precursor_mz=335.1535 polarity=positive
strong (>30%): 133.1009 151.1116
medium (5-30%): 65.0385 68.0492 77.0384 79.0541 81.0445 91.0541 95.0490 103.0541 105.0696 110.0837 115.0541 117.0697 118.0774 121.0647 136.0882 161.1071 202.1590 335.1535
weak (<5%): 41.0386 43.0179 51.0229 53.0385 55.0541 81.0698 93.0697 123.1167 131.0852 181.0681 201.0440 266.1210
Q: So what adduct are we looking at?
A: [M+H]+
Q: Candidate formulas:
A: C16H22N4O2S (-0.4 ppm), C15H24ClFN2O3 (+0.8 ppm), C14H24FN2O4P (+1.4 ppm), C16H19F5N2 (-1.8 ppm), C9H19FN10OS (+4.2 ppm); 26 CHNOPSFCl formulas within 5 ppm
Q: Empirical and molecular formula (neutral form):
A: C16H22N4O2S
Q: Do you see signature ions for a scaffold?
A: 77.0384 = phenyl
Q: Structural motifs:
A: sulfonamide; benzene ring; pyrrolidine
Q: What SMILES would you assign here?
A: Cc1cc(C)c(C)c(S(=O)(=O)N2CCC(n3ccnn3)C2)c1C
Q: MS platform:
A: Orbitrap ID-X, MSn scans merged into one pseudo-MS2
Q: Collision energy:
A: NCE 20/30/40/60 merged
